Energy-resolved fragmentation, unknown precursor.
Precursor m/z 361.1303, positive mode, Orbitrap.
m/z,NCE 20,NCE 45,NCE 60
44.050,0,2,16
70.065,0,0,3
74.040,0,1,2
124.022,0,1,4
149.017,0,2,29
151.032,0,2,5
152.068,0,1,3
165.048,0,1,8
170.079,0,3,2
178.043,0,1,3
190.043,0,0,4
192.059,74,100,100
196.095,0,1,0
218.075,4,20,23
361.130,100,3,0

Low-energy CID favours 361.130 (C15H20F3N4OS+), whereas high-energy CID favours 192.059 (C9H10N3S+).
{"adduct": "[M+H]+", "fragments": "218.075 C11H12N3S+, 192.059 C9H10N3S+, 149.017 C7H5N2S+, 44.050 C2H6N+", "formula": "C15H19F3N4OS", "smiles": "Cc1cc2c(N3CCN(CC(C)(O)C(F)(F)F)CC3)ncnc2s1"}
